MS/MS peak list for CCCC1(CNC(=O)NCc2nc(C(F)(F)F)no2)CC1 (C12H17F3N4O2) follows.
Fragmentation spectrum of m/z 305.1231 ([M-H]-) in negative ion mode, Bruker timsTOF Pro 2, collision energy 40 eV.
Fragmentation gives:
strong (>30%): 96.021 111.018 [C2H2F3N2-] 146.017 [C4H2F2N3O-] 166.024 [C4H3F3N3O-] 171.997 [C5F2N3O2-]
medium (5-30%): 68.997 [CF3-] 71.026 [C2H3N2O-] 126.010 [C4HFN3O-] 150.002 192.002 [C5HF3N3O2-]
weak (<5%): 103.011 [C3HF2N2-] 167.118 [C9H15N2O-]
CCS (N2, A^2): 166.5
